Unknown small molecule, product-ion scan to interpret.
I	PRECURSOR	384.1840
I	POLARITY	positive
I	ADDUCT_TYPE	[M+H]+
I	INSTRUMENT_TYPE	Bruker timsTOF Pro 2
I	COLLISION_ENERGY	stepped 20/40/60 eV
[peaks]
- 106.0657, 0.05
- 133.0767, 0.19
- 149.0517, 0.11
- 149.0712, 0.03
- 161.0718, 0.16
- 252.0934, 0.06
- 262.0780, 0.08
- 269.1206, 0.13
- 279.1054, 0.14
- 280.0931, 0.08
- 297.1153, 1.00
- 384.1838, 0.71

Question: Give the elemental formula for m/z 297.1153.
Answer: C16H14FN4O+
Question: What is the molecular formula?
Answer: C20H22FN5O2
Question: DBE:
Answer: 12
Question: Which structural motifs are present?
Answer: amide; aniline nitrogen; nitrile; benzene ring; piperidine; morpholine; pyrazole
Question: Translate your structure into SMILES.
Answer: Fc1cccc(N2CCCC(c3n[nH]cc3C(=O)N3CCOCC3)C2)c1C#N
